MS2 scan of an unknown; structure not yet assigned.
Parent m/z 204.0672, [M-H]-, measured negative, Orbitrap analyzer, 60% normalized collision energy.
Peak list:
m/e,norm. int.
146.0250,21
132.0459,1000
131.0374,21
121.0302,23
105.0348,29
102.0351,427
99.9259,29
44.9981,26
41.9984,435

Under [M-H]-, neutral M equals 204.0672 + 1.0073 = 205.0745 Da.
The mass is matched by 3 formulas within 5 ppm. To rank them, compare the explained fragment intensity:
C11H11NO3 +2.8 ppm, 96%
C8H12FNO4 -2.7 ppm, 23%
C9H13F2NS +3.9 ppm, 0%
The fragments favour C11H11NO3 (+2.8 ppm; RDBE 7).
Here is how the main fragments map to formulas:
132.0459 C8H6NO-, loss of C3H4O2
102.0351 C7H4N-, loss of C4H6O3
41.9984 CNO-, loss of C10H10O2; cyanate
The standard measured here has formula C11H11NO3 and structure O=C(O)CCN1Cc2ccccc2C1=O.
Which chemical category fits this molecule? Organoheterocyclic compounds / Isoindoles and derivatives
